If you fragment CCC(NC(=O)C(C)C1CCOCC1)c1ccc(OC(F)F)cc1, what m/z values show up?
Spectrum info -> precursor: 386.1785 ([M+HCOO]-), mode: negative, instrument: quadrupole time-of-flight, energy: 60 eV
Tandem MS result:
93.0356 7
118.0298 31
133.0665 20
138.1030 8
143.0299 55
197.0284 5
198.0348 7
230.1170 6 C14H16NO2-
260.1281 100 C15H18NO3-
281.1252 9
310.1628 23 C17H22F2NO2-
Collision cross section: 191.2
